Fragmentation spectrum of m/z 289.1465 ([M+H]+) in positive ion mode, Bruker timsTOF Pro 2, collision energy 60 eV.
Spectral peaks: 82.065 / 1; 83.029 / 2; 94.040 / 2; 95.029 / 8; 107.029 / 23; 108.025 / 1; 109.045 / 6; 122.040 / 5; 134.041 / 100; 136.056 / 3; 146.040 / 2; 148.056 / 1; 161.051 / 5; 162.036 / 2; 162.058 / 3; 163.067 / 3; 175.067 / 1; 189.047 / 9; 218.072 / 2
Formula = C15H17FN4O
Groups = amide, primary amine, benzene ring, pyrrolidine, imidazole, aryl fluoride
Smiles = NCC1CCN(C(=O)c2cncn2-c2ccc(F)cc2)C1
